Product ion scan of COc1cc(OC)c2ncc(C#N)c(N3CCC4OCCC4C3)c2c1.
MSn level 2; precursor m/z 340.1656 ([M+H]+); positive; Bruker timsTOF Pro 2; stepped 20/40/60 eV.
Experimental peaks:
strong (>30%): 340.167 [C19H22N3O3+] 242.093 [C13H12N3O2+] 200.058 [C11H8N2O2+]
medium (5-30%): 227.069
weak (<5%): 228.077 [C12H10N3O2+] 215.077 143.058 212.046 [C11H6N3O2+] 210.066 [C12H8N3O+] 157.040 282.124 [C16H16N3O2+] 216.078
